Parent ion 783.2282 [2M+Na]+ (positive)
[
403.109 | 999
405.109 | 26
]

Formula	C21H20N2O3S
Precursor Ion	C42H40N4NaO6S2+
Instrument	Bruker timsTOF Pro 2
Collision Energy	40 eV
Ccs	279.6
